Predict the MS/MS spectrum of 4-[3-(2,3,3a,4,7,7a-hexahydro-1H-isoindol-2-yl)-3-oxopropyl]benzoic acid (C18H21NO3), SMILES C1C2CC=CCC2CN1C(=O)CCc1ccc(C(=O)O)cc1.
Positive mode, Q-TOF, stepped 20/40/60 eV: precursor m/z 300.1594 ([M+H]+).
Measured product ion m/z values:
strong (>30%): 300.160 [C18H22NO3+]
medium (5-30%): 77.039 [C6H5+] 79.054 [C6H7+] 91.055 [C7H7+] 95.086 [C7H11+] 103.055 [C8H7+] 105.071 [C8H9+] 107.050 [C7H7O+] 124.113 [C8H14N+] 131.050 [C9H7O+] 135.045 [C8H7O2+] 149.060 [C9H9O2+] 282.149 [C18H20NO2+]
weak (<5%): 111.068 [C6H9NO+]
CCS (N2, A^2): 172.9
